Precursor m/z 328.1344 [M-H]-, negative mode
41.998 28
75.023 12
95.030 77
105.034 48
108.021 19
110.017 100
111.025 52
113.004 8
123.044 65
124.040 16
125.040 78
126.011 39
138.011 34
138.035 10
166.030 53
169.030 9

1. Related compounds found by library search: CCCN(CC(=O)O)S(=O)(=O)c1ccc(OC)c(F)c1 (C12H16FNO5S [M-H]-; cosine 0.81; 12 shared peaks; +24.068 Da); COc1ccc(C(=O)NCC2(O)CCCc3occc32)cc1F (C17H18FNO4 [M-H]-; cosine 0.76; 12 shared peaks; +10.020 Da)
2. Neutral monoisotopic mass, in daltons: 329.1427
3. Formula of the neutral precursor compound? C19H20FNO3
4. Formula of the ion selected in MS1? C19H19FNO3-
5. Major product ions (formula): 124.040 C6H6NO2-, 108.021 C6H4O2-, 105.034 C7H5O-, 95.030 C6H4F-, 75.023 C6H3-, 41.998 CNO-
6. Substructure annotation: amide; alcohol; methoxy; benzene ring; aryl fluoride
7. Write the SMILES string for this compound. C1CC1C(O)(CNC(=O)c1ccc(OC)c(F)c1)c1ccccc1
8. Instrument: Orbitrap ID-X
9. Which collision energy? 60% (normalized)
